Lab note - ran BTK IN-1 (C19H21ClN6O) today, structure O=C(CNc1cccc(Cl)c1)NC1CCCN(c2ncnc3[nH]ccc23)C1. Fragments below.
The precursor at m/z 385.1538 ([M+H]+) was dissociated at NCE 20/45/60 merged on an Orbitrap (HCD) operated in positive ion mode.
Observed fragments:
84.081	562
140.026	999
165.010	740
201.114	383
218.140	398
222.032	355
385.154	391
